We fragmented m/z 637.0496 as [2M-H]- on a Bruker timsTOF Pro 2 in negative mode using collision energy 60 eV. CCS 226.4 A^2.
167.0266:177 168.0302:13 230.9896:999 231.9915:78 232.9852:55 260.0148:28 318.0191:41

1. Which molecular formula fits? C12H14ClNO5S
2. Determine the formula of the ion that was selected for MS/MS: C24H27Cl2N2O10S2-
3. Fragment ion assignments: 167.0266 C9H8ClO-
4. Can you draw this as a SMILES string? CC1Cc2cc(S(=O)(=O)N(C)CC(=O)O)cc(Cl)c2O1
